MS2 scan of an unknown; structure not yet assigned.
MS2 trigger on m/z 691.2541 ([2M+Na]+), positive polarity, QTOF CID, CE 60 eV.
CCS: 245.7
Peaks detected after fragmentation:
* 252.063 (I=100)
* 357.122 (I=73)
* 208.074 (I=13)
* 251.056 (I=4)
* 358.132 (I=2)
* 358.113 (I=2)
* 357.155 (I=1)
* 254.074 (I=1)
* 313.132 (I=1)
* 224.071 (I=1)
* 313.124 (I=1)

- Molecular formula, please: C20H18N2O3
- Compound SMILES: O=C(OC(C)c1ccccn1)c1nc(-c2ccccc2)oc1C1CC1
